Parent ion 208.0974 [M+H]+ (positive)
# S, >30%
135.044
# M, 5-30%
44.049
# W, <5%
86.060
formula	C11H13NO3
diagnostic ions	135.044 = methylenedioxybenzyl or methoxybenzoyl
class	Organoheterocyclic compounds > Benzodioxoles
smiles	CC(=O)N(C)Cc1ccc2c(c1)OCO2
instrument	Orbitrap ID-X
collision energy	NCE 20
